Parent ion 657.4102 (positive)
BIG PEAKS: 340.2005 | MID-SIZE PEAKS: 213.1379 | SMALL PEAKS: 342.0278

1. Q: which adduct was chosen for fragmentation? [2M+Na]+
2. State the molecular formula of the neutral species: C18H27N3O2
3. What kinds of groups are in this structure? aniline nitrogen, urea, benzene ring, piperidine
4. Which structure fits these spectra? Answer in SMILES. CN(c1ccccc1)C1CCN(C(=O)NCC2(C)COC2)CC1
5. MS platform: Bruker timsTOF Pro 2
6. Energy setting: 40 eV
7. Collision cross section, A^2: 265.8
